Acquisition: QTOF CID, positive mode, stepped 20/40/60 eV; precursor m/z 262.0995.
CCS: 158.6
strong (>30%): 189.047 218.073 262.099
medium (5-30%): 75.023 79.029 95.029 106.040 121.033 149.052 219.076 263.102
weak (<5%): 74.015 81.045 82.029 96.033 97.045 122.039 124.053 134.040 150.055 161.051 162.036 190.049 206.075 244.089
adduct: [M+H]+
neutral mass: 261.0914
formula: C13H12FN3O2
precursor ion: C13H13FN3O2+
fragments: 218.073 C11H9FN3O+, 189.047 C10H6FN2O+, 95.029 C6H4F+
smiles: OC1CN(c2nccc(Oc3ccc(F)cc3)n2)C1
